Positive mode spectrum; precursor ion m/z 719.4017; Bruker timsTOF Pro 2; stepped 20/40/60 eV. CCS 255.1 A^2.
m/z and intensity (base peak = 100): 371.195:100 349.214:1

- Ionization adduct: [2M+Na]+
- what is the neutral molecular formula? C19H28N2O4
- Determine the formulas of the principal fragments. 371.195 C19H28N2NaO4+
